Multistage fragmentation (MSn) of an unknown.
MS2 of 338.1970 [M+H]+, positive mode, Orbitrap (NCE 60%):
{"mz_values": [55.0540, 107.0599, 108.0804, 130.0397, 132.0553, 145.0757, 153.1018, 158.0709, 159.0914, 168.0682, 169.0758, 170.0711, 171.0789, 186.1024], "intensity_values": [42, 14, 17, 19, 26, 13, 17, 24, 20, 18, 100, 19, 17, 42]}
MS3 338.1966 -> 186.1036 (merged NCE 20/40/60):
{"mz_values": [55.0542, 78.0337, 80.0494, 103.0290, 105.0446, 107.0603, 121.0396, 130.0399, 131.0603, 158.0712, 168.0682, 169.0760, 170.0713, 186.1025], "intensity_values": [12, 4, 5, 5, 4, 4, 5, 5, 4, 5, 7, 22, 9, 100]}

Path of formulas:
C19H24N5O+ -(C8H12N2O)-> C11H12N3+
{"formula": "C19H23N5O", "smiles": "CC(C)(C)c1ccc(OCC2CCN(c3cccnc3C#N)C2)nn1", "name": "3-(3-{[(6-tert-butylpyridazin-3-yl)oxy]methyl}pyrrolidin-1-yl)pyridine-2-carbonitrile"}
